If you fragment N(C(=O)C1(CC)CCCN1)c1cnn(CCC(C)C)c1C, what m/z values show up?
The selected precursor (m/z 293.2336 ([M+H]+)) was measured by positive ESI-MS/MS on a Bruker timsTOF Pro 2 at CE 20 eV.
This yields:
98.097 100 C6H12N+
168.150 14 C9H18N3+
196.145 8 C10H18N3O+
293.234 38 C16H29N4O+
